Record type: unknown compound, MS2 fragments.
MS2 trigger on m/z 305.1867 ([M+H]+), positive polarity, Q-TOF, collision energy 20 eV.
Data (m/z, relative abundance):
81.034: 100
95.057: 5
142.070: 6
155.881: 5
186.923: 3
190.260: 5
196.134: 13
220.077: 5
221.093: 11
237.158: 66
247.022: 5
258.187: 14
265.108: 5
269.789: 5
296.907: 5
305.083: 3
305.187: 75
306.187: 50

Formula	C17H24N2O3
Smiles	O=C1CC(C(=O)N2CC(C)(C)C2(C)C)CN1Cc1ccco1
